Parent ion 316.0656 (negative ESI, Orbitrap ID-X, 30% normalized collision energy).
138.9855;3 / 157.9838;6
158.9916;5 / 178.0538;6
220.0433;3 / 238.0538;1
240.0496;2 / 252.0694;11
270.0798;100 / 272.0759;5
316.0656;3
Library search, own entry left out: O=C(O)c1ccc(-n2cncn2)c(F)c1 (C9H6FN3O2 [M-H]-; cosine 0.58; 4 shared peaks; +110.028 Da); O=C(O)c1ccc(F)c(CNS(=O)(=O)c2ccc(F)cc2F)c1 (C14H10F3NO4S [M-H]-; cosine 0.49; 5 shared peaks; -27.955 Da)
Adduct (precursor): [M-H]-
Anyone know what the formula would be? C13H16FNO5S
Best-matching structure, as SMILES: COC1CCN(S(=O)(=O)c2ccc(C(=O)O)cc2F)CC1
